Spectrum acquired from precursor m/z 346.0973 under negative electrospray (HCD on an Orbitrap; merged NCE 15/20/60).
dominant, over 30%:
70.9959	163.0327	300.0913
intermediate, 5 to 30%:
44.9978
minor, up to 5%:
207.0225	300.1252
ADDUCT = [M+HCOO]-
FORMULA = C14H15N5OS
FRAGMENTS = 300.0913 C14H14N5OS-
NEUTRAL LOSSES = CH2O2 (formic acid from the adduct) to 300.0913
GROUPS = amide; pyrazole; thiazole
SMILES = Cc1nc(-n2cccc2)sc1C(=O)NCCn1cccn1
